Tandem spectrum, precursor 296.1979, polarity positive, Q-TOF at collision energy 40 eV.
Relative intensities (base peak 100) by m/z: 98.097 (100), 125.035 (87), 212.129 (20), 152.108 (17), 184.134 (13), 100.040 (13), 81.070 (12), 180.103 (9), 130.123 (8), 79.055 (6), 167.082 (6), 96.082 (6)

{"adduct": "[M+H]+", "neutral_mass": "295.1896", "precursor_ion": "C15H26N3O3+", "fragments": "184.134 C10H18NO2+, 152.108 C9H14NO+, 125.035 C5H5N2O2+, 100.040 C4H6NO2+, 98.097 C6H12N+", "formula": "C15H25N3O3", "smiles": "COC1CN(C(=O)CCc2nc(C(C)C)no2)CCC1C", "name": "1-(3-methoxy-4-methylpiperidin-1-yl)-3-[3-(propan-2-yl)-1,2,4-oxadiazol-5-yl]propan-1-one"}
